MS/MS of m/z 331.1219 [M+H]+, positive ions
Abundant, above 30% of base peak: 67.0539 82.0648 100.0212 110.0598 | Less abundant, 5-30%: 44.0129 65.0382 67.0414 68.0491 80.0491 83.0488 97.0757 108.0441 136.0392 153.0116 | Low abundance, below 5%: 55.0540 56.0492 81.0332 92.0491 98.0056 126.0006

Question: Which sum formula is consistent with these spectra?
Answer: C16H18N4O2S
Question: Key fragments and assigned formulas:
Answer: 110.0598 C6H8NO+, 100.0212 C4H6NS+, 82.0648 C5H8N+
Question: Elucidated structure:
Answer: Cc1cc(C)n(C(CNC(=O)Nc2cccs2)c2ccco2)n1
Question: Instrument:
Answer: Orbitrap ID-X
Question: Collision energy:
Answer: 60% (normalized)
